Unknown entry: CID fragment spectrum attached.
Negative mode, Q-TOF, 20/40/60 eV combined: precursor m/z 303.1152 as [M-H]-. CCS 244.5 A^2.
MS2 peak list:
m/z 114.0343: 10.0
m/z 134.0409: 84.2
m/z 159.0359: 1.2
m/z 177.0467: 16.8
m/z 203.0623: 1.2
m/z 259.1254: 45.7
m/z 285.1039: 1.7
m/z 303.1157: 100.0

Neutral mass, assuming [M-H]-: 303.1152 + 1.0073 = 304.1225 Da.
Considering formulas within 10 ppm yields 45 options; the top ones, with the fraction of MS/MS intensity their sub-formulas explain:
C7H19F2N6O3P +0.1 ppm, 100%
C16H17FN2O3 +0.5 ppm, 100%
C9H14F2N8O2 +5.6 ppm, 99%
C11H20N4O4S +6.4 ppm, 100%
No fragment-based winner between C16H17FN2O3 and C11H20N4O4S; C16H17FN2O3 is assigned (+0.5 ppm, RDBE 9).
Taking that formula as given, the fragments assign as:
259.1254 C15H16FN2O-, loss of carbon dioxide (CO2)
177.0467 C9H6FN2O-, loss of C7H10O2
134.0409 C8H5FN-, loss of C8H11NO3
114.0343 C8H4N-, loss of C8H12FNO3
Substructure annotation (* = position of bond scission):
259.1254 *C1CCC(C)N(C(=O)c2cc3cc(F)ccc3[nH]2)C1
177.0467 *N(*)C(=O)c1cc2cc(F)ccc2[nH]1
134.0409 *c1cc2cc(F)ccc2[nH]1
114.0343 *c1ccc2[nH]c(*)cc2c1
Identity: 1-(5-fluoro-1H-indole-2-carbonyl)-6-methylpiperidine-3-carboxylic acid, C16H17FN2O3, structure CC1CCC(C(=O)O)CN1C(=O)c1cc2cc(F)ccc2[nH]1.
